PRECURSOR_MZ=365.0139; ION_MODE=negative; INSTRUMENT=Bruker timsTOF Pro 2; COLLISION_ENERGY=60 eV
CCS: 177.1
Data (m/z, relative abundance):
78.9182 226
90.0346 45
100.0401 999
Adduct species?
[M-H]-
Formula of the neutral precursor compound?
C15H15BrN2O4
Identify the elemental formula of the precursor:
C15H14BrN2O4-
Label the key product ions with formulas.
100.0401 C4H6NO2-; 90.0346 C6H4N-; 78.9182 Br-
Output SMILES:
O=C(NC1(C(=O)O)CC1)C1CCN(c2ccccc2Br)C1=O
